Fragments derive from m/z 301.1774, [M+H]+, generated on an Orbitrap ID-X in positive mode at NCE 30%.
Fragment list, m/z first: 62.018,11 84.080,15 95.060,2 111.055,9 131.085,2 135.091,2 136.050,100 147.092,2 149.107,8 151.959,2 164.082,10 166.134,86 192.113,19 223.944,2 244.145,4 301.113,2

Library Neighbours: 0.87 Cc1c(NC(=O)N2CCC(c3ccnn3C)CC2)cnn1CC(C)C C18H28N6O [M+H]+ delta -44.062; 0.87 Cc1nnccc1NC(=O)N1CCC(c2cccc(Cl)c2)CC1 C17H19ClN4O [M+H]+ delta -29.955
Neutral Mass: 300.1699
Formula: C15H20N6O
Precursor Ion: C15H21N6O+
Fragments: 192.113 C10H14N3O+, 166.134 C9H16N3+, 164.082 C8H10N3O+, 136.050 C6H6N3O+, 84.080 C5H10N+
Smiles: Cc1nccc(NC(=O)N2CCC(c3cnn(C)c3)CC2)n1
